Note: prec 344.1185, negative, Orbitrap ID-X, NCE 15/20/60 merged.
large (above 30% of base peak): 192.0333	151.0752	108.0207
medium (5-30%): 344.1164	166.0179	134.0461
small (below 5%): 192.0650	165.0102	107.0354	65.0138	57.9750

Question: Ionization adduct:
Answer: [M-H]-
Question: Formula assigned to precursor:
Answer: C16H18N5O2S-
Question: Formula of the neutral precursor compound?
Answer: C16H19N5O2S
Question: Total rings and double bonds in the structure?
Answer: 10
Question: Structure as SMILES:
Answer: CCCOc1ccc(OCCSc2nc3ncnc(N)c3[nH]2)cc1
Question: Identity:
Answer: 8-{[2-(4-propoxyphenoxy)ethyl]sulfanyl}-9H-purin-6-amine
